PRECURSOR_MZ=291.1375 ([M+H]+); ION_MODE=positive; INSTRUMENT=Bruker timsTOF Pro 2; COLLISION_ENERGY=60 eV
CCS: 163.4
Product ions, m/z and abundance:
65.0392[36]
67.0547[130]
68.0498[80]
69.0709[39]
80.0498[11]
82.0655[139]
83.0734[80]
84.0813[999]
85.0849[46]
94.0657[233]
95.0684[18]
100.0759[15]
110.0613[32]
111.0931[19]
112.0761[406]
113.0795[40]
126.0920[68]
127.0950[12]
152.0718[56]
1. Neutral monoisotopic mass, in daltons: 290.1300
2. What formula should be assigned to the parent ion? C12H23N2O4S+
3. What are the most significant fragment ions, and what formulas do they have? 112.0761 C6H10NO+, 94.0657 C6H8N+, 84.0813 C5H10N+, 82.0655 C5H8N+, 67.0547 C5H7+
4. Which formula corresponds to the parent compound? C12H22N2O4S
5. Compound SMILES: CC(C)CS(=O)(=O)CC(=O)N1CCCC(C(N)=O)C1
